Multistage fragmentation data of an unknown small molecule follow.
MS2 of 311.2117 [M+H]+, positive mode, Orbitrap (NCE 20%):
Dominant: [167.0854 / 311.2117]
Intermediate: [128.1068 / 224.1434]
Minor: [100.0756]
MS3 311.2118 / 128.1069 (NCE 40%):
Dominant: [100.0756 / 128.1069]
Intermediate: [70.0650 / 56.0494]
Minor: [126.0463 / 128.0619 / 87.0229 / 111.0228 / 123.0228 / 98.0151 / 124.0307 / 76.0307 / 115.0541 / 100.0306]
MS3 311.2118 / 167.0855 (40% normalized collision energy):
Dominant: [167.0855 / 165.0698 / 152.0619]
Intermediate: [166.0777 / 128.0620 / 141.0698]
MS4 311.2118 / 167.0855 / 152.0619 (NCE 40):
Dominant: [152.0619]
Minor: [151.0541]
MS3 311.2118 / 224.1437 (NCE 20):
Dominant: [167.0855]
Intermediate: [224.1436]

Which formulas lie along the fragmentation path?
C20H27N2O+, minus C13H13N gives C7H14NO+
C20H27N2O+, minus C7H16N2O gives C13H11+, minus CH3 gives C12H8+
C20H27N2O+, minus C4H9NO gives C16H18N+
1. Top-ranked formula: C20H26N2O
2. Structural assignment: c1ccc(-c2ccc(CNCCCN3CCOCC3)cc2)cc1
3. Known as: N-(biphenyl-4-ylmethyl)-3-(morpholin-4-yl)propan-1-amine
